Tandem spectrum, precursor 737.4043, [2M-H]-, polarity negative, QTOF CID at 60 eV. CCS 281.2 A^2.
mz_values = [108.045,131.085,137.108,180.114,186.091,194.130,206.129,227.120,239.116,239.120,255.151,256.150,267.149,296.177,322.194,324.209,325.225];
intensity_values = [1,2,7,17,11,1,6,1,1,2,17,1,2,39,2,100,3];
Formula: C21H27N3O3
Precursor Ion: C42H53N6O6-
Fragments: 324.209 C20H26N3O-; 296.177 C18H22N3O-; 186.091 C12H12NO-; 180.114 C9H14N3O-; 137.108 C8H13N2-
Smiles: CCn1cc(C(=O)N2CCC(C(=O)O)(c3ccccc3)CC2)c(C(C)C)n1
